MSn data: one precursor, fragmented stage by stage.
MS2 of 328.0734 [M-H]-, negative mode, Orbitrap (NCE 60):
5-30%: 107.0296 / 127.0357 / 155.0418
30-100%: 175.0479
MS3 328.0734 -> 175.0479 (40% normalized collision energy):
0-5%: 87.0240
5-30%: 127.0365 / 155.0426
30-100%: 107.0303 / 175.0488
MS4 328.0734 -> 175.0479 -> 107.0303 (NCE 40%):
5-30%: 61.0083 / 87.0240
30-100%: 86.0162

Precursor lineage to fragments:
C14H13F3N3OS- -(C7H7NOS)-> C7H6F3N2-
- What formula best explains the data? C14H14F3N3OS
- Structure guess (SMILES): O=C(NCCn1nc(C(F)(F)F)cc1C1CC1)c1ccsc1
